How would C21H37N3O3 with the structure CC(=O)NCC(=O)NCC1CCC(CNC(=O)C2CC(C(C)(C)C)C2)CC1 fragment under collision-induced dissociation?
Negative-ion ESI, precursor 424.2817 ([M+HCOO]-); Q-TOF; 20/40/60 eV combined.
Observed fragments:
378.2775: 100 | 336.2675: 48 | 424.2821: 25 | 154.1240: 13 | 73.0405: 3
